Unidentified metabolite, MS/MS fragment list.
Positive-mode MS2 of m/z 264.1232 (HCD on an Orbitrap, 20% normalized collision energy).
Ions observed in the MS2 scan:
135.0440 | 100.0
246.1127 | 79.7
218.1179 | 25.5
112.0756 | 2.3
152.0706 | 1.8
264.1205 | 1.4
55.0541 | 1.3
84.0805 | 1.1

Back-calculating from [M+H]+, 264.1232 - 1.0073 yields a neutral mass of 263.1159 Da.
The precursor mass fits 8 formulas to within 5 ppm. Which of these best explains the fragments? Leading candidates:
C14H17NO4 +0.6 ppm, 100%
C7H17N7O2S -2.0 ppm, 52%
C11H18FNO5 -3.7 ppm, 52%
C9H18ClN5O2 +3.9 ppm, 52%
Highest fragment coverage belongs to C14H17NO4, which deviates by +0.6 ppm and has RDBE 7.
Breaking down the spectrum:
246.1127 C14H16NO3+, loss of water (H2O)
218.1179 C13H16NO2+, loss of formic acid (or H2O + CO) (CH2O2)
135.0440 C8H7O2+, loss of C6H11NO2
In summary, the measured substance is O=C(NCC1(C(=O)O)CCC1)c1ccc(CO)cc1, of composition C14H17NO4.
